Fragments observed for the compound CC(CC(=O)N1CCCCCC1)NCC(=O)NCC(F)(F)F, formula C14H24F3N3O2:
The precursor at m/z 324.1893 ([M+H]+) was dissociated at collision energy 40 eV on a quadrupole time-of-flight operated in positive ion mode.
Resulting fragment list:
# S over 30%
142.1236 [C8H16NO+], 183.0747 [C6H10F3N2O+]
# M 5 to 30%
83.0857 [C6H11+], 98.0971 [C6H12N+], 100.1130 [C6H14N+], 126.0535, 126.0921 [C7H12NO+], 168.1388 [C10H18NO+]
# W up to 5%
84.0448 [C4H6NO+]
Ion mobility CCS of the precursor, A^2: 179.5
